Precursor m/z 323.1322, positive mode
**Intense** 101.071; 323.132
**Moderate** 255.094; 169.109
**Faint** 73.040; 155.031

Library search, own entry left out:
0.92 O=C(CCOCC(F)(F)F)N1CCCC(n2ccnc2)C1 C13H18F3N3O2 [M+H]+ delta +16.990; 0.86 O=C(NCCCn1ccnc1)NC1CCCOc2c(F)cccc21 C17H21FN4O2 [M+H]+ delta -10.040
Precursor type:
[M+H]+
Molecule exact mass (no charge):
322.1241
Which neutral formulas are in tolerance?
C15H16F2N4O2 (+2.5 ppm), C14H20F2O6 (+6.6 ppm), C12H22F4O3S (+7.3 ppm), C8H21F3N6S2 (+8.7 ppm); 49 CHNOPSFCl formulas within 10 ppm
Which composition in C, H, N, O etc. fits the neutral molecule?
C15H16F2N4O2
Give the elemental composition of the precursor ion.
C15H17F2N4O2+
What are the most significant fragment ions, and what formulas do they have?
255.094 C12H13F2N2O2+, 169.109 C7H13N4O+, 101.071 C4H9N2O+
Compound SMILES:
Fc1cc(F)c2c(c1)OCC2NC(=O)NCCCn1ccnc1
Which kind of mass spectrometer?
Bruker timsTOF Pro 2
Collision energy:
20 eV
CCS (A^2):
172.1
